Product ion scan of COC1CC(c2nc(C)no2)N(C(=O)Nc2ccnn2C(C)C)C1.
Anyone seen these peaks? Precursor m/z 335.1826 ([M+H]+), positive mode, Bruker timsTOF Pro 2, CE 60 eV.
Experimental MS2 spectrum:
110.035	100	C4H4N3O+
68.050	33	C4H6N+
82.040	18	C3H4N3+
100.076	11	C5H10NO+
83.024	4	C3H3N2O+
100.040	3	C4H6NO2+
111.055	3	C5H7N2O+
70.029	3	C3H4NO+
CCS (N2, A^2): 178.0
